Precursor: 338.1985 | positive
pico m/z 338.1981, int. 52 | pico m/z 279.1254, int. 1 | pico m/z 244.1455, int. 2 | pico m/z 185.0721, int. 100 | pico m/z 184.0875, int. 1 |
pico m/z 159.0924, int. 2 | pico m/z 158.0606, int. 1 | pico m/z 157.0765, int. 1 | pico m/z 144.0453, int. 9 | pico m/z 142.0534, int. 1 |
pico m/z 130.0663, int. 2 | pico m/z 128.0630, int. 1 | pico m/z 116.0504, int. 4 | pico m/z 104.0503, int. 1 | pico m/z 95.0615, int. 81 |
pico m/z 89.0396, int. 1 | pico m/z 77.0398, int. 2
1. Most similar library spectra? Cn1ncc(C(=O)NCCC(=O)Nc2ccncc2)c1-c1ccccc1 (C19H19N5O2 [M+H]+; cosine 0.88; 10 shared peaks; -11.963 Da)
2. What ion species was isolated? [M+H]+
3. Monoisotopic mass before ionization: 337.1903
4. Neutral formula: C19H23N5O
5. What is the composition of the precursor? C19H24N5O+
6. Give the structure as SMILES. c1(-n2cc(C(=O)N(Cc3cnn(C)c3)C(C)C)c(C)n2)ccccc1
7. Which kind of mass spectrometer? Bruker timsTOF Pro 2
8. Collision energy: stepped 20/40/60 eV
9. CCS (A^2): 183.5
